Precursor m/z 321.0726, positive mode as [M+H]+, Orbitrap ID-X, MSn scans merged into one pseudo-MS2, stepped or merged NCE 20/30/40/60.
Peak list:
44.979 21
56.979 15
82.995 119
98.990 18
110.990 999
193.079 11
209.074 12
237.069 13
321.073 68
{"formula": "C15H16N2O2S2", "precursor_ion": "C15H17N2O2S2+", "smiles": "CC1CN(C(=O)c2cccs2)CCN1C(=O)c1cccs1"}
